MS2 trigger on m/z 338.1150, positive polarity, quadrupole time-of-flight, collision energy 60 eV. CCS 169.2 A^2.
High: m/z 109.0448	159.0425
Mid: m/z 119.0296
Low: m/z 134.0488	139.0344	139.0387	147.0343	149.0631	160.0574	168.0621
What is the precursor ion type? [M+NH4]+
Calc. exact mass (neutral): 320.0806
Possible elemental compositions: C13H15F3N2O2S (+1.7 ppm), C10H16F4N2O3S (-1.9 ppm), C11H20F3O3PS (-3.5 ppm); 80 CHNOPSFCl formulas within 10 ppm
Q: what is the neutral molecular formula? C13H15F3N2O2S
What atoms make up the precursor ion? C13H19F3N3O2S+
Which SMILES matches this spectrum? CCN(CCC#N)S(=O)(=O)Cc1ccccc1C(F)(F)F
Name: N-(2-cyanoethyl)-N-ethyl-1-[2-(trifluoromethyl)phenyl]methanesulfonamide
